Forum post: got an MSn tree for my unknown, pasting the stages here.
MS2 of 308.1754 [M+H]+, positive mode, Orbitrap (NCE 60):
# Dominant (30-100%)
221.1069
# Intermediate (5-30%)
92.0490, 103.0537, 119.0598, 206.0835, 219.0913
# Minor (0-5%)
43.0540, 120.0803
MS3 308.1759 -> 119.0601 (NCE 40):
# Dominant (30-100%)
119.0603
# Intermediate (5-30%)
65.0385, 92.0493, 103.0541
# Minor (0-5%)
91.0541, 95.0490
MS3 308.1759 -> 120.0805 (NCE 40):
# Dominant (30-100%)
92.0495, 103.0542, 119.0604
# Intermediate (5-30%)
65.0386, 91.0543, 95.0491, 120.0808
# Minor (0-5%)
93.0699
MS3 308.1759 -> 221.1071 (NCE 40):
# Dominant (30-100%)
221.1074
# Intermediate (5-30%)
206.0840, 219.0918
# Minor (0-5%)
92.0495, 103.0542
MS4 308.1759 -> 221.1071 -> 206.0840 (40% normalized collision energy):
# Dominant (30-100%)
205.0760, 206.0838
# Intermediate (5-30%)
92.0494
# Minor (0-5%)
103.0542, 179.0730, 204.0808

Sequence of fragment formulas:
C19H22N3O+ -(C12H15NO)-> C7H7N2+
C19H22N3O+ -(C11H12N2O)-> C8H10N+
C19H22N3O+ -(C4H9NO)-> C15H13N2+ -(CH3)-> C14H10N2+
Formula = C19H21N3O
Smiles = CC(C)C(=O)NC(Cc1ccccc1)c1nc2ccccc2[nH]1
Name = N-[1-(1H-benzimidazol-2-yl)-2-phenylethyl]-2-methylpropanamide
